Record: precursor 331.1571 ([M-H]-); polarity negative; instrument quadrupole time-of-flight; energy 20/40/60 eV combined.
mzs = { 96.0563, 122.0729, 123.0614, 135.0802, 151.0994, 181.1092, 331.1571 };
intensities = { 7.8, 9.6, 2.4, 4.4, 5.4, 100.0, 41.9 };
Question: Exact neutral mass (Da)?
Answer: 332.1649
Question: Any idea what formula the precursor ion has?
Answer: C17H20FN4O2-
Question: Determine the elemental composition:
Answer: C17H21FN4O2
Question: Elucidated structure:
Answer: Cc1ccc(F)c(CC(=O)NCC2CCOC2c2nnc(C)[nH]2)c1
